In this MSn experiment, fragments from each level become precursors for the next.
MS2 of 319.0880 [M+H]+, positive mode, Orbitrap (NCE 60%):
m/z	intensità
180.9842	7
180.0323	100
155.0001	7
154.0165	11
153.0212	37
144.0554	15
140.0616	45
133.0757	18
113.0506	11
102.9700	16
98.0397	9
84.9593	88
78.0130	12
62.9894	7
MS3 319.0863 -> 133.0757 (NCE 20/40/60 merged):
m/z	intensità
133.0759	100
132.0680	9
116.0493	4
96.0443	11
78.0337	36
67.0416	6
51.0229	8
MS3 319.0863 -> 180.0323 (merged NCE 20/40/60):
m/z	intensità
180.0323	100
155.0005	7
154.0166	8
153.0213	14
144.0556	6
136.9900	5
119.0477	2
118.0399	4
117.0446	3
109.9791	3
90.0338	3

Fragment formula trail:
C14H13ClFN6+ -(C6H4ClFN4)-> C8H9N2+
C14H13ClFN6+ -(C6H6FN3)-> C8H7ClN3+
Q: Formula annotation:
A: C14H12ClFN6
Q: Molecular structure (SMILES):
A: C1CN(c2ncc(F)cn2)CCN1c1ncc(C#N)cc1Cl
